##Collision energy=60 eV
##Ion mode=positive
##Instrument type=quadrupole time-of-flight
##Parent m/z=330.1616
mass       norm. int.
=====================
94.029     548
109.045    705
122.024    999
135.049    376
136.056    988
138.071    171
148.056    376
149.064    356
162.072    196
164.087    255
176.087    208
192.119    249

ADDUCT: [M+H]+
FORMULA: C18H20FN3O2
SMILES: N1(c2ccc(F)cc2C)CCCC(NC(=O)c2ccc(O)nc2)C1
